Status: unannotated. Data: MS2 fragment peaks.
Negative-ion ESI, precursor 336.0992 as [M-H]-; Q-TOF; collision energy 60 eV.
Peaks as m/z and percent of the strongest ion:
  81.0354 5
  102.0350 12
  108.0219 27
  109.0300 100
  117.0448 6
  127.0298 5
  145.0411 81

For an [M-H]- ion, the uncharged species has mass 336.0992 + 1.0073 = 337.1065 Da.
Got 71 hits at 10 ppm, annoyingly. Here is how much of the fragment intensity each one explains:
C18H15N3O4 +0.7 ppm, 100%
C11H15N9O2S -1.4 ppm, 100%
C15H16FN3O5 -2.7 ppm, 100%
Parsimony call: C18H15N3O4 (+0.7 ppm, RDBE 13) beats C11H15N9O2S, which covers the fragments equally but needs more heteroatom kinds.
Major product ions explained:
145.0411 C8H5N2O-, loss of C10H9NO3
117.0448 C7H5N2-, loss of C11H9NO4
109.0300 C6H5O2-, loss of C12H9N3O2
102.0350 C7H4N-, loss of C11H10N2O4
81.0354 C5H5O-, loss of C13H9N3O3
Matched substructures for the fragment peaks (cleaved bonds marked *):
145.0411 *c1n[nH]c(=O)c2ccccc12
109.0300 *Oc1ccccc1O*
Confirmed: O=C(NCC1COc2ccccc2O1)c1n[nH]c(=O)c2ccccc12 (C18H15N3O4).
